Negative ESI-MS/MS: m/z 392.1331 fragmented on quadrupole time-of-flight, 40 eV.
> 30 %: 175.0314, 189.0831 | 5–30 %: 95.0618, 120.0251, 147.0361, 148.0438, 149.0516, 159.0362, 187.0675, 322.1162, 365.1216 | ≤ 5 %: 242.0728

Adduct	[M-H]-
Formula	C21H17F2N5O
Fragments	189.0831 C11H10FN2-; 187.0675 C11H8FN2-; 95.0618 C5H7N2-
Groups	amide, benzene ring, pyrazole, aryl fluoride
Smiles	Cc1nn(-c2ccc(F)cc2)c(C)c1C(=O)Nc1cnn(-c2ccccc2F)c1
